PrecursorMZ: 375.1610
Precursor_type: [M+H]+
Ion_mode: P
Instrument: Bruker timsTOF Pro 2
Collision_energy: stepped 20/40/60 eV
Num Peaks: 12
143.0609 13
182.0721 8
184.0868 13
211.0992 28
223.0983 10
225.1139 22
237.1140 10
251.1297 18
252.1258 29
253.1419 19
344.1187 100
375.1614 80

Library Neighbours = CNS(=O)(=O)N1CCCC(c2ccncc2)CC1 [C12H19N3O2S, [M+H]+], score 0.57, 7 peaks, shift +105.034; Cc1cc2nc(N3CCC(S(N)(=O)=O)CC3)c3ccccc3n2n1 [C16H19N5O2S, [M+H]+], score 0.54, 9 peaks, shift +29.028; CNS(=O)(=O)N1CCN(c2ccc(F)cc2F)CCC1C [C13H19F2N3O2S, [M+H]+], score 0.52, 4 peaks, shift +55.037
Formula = C17H22N6O2S
Fragments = 344.1187 C16H18N5O2S+; 252.1258 C14H14N5+; 251.1297 C15H15N4+; 225.1139 C13H13N4+; 211.0992 C12H11N4+
Neutral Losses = CH5N (methylamine) to 344.1187
Rdbe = 10
Smiles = C1CN(c2nc3cc(C)nn3c3ccccc23)CCC1NS(=O)(=O)NC
